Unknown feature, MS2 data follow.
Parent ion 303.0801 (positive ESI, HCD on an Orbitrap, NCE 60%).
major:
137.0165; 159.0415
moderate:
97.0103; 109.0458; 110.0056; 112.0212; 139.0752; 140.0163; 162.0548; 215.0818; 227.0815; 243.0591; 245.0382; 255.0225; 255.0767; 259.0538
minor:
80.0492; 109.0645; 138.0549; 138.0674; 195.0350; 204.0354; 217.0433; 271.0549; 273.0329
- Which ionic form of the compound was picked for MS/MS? [M+H]+
- What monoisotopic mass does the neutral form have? 302.0725
- Calculated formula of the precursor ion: C15H15N2O3S+
- For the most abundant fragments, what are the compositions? 245.0382 C12H9N2O2S+, 139.0752 C8H11O2+, 137.0165 C6H5N2S+
- Which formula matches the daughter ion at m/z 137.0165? C6H5N2S+
- Interpret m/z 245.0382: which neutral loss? C3H6O
- What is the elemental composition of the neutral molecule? C15H14N2O3S
- What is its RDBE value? 10
- Which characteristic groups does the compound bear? methoxy; aniline nitrogen; benzene ring; furan; thiazole
- Write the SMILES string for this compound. COc1ccc(Nc2nc(-c3ccoc3)cs2)c(OC)c1
